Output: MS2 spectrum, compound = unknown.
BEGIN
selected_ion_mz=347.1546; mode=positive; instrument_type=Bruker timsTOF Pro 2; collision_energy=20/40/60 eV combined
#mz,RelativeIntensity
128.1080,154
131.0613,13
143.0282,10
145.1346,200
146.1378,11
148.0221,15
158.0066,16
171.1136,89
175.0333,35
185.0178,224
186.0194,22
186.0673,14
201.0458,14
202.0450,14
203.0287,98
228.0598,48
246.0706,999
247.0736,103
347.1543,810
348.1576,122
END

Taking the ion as [M+H]+, the neutral mass is 347.1546 - 1.0073 = 346.1473 Da.
Formula: C17H22N4O2S, +2.8 ppm, RDBE 9 (one of 69 candidates at 10 ppm).
Formulas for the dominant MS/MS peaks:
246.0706 C12H12N3OS+, loss of C5H11NO
228.0598 C12H10N3S+, loss of C5H13NO2
203.0287 C10H7N2OS+, loss of C7H16N2O
185.0178 C10H5N2S+, loss of C7H18N2O2
175.0333 C9H7N2S+, loss of C8H16N2O2
171.1136 C8H15N2O2+, loss of C9H8N2S
145.1346 C7H17N2O+, loss of C10H6N2OS
128.1080 C7H14NO+, loss of C10H9N3OS
Annotation: CC1CN(CCNC(=O)Nc2csnc2-c2ccccc2)CCO1, C17H22N4O2S
